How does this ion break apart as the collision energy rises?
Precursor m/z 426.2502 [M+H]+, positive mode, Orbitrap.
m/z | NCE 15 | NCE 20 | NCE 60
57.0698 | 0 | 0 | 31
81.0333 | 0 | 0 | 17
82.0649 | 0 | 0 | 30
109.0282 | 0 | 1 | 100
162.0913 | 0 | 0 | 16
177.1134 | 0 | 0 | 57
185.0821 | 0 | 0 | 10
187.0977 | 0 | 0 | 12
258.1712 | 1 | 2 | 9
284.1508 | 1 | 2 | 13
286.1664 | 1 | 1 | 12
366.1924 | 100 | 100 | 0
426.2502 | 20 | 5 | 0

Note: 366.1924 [C20H24N5O2+] is the top peak at low CE, replaced by 109.0282 [C6H5O2+] once the energy is high.
Question: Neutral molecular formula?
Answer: C23H31N5O3
Question: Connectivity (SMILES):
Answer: CC(C)OCc1ccc(C(=O)N2CCC(c3nnc4ccc(C(C)(C)C)nn34)CC2)o1
